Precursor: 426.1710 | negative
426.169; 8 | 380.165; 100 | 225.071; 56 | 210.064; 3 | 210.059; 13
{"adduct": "[M+HCOO]-", "formula": "C18H27N3O4S", "precursor_ion": "C19H28N3O6S-", "smiles": "CN1CCCc2ccc(S(=O)(=O)N3CCC(C(=O)NCCO)CC3)cc21", "instrument": "Bruker timsTOF Pro 2", "collision_energy": "stepped 20/40/60 eV", "ccs": "195.1"}
